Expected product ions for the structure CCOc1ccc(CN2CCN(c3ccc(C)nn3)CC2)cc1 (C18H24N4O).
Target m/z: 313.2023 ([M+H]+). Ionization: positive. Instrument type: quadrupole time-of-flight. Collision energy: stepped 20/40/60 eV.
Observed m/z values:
S over 30%	107.0498 [C7H7O+],135.0812 [C9H11O+]
M 5 to 30%	77.0395 [C6H5+],313.2031 [C18H25N4O+]
W up to 5%	79.0552 [C6H7+]
